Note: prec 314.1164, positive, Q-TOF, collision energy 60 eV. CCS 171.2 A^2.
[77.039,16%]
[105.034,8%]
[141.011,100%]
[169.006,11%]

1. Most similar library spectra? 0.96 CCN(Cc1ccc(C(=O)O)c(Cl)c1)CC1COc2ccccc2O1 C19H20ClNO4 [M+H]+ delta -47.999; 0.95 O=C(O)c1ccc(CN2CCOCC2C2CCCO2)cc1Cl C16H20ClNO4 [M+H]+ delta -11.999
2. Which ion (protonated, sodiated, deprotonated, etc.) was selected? [M+H]+
3. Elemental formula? C15H20ClNO4
4. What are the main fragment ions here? 169.006 C8H6ClO2+, 141.011 C7H6ClO+, 105.034 C7H5O+, 77.039 C6H5+
5. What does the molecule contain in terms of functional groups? carboxylic acid; methoxy; tertiary amine; benzene ring; morpholine; aryl chloride
6. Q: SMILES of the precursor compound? COCC1(C)CN(Cc2ccc(C(=O)O)c(Cl)c2)CCO1
7. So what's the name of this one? 2-chloro-4-{[2-(methoxymethyl)-2-methylmorpholin-4-yl]methyl}benzoic acid
